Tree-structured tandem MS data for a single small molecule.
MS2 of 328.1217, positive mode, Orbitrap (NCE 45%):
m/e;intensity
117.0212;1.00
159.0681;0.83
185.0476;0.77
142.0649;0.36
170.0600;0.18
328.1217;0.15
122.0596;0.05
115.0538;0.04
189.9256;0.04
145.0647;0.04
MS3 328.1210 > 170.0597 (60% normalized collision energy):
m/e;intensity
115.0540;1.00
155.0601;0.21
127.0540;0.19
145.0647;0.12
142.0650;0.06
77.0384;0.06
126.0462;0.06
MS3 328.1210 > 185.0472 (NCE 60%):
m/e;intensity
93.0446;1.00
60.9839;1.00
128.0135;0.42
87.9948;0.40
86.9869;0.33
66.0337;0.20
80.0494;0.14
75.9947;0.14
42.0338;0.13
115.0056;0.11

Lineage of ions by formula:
C18H19ClN3O+ -(C7H11ClN2)-> C11H8NO+
C18H19ClN3O+ -(C10H9N)-> C8H10ClN2O+
- Ion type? [M+H]+
- Assigned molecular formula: C18H18ClN3O
- SMILES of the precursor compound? CCCc1nn(C)c(C(=O)Nc2cccc3ccccc23)c1Cl
